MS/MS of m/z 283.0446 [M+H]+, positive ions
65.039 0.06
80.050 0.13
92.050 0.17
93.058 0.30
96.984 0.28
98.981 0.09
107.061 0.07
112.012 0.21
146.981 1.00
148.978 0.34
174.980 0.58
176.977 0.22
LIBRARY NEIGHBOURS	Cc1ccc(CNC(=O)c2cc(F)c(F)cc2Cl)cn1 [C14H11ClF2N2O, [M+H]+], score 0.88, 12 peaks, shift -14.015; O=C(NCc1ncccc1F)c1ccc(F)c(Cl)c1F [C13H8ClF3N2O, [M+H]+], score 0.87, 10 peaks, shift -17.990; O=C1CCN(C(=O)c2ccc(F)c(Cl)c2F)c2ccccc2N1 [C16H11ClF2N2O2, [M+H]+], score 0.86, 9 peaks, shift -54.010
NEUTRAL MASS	282.0371
CANDIDATE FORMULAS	C13H9ClF2N2O (+0.6 ppm), C10H16Cl2N2OS (+4.6 ppm), C9H11FO9 (-4.9 ppm), C7H11ClF4N2O3 (-7.5 ppm), C10H7FN4O5 (-9.7 ppm); 49 CHNOPSFCl formulas within 10 ppm
FORMULA	C13H9ClF2N2O
PRECURSOR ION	C13H10ClF2N2O+
FRAGMENTS	146.981 C6H2ClF2+, 112.012 C6H2F2+, 93.058 C6H7N+, 92.050 C6H6N+, 80.050 C5H6N+
SMILES	O=C(NCc1cccnc1)c1cc(F)c(F)cc1Cl
INSTRUMENT	Bruker timsTOF Pro 2
COLLISION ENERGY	60 eV
CCS	163.0
